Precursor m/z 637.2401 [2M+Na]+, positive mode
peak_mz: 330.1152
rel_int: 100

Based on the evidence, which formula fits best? C11H16F3N5O2. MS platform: Bruker timsTOF Pro 2. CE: 20 eV. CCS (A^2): 224.9.
